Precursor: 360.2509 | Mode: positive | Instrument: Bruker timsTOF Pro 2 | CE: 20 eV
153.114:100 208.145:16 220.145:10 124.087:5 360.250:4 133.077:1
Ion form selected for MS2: [M+H]+
Which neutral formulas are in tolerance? C18H29N7O (+0.7 ppm), C18H37N3S2 (+2.0 ppm), C22H33NO3 (-6.7 ppm); 18 CHNOPSFCl formulas within 10 ppm
What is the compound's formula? C18H29N7O
Functional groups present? lactam, secondary amine, pyrazole
Canonical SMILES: CCN1C(=O)CCC(CNCc2c(C)nnn2CC)C1c1cnn(C)c1
